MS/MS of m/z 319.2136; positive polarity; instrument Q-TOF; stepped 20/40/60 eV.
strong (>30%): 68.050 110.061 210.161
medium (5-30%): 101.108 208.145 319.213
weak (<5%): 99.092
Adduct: [M+H]+
Neutral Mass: 318.2056
Formula: C17H26N4O2
Smiles: Cc1noc(C)c1CN1CCN(Cc2c(C)noc2C)C(C)C1
Name: 1,4-bis[(3,5-dimethyl-1,2-oxazol-4-yl)methyl]-2-methylpiperazine
